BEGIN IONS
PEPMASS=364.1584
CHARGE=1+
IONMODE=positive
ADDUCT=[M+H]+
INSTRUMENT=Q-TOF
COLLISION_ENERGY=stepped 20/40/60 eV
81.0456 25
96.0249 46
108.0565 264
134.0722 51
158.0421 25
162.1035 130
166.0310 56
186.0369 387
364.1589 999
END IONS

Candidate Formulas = C17H19F2N5O2 (+1.2 ppm), C9H26FN7O3S2 (-3.1 ppm), C12H22FN7O3S (+6.2 ppm); 72 CHNOPSFCl formulas within 10 ppm
Formula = C17H19F2N5O2
Precursor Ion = C17H20F2N5O2+
Smiles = O=C(NC1CCN(c2cccnn2)CC1)c1cccnc1OCC(F)F
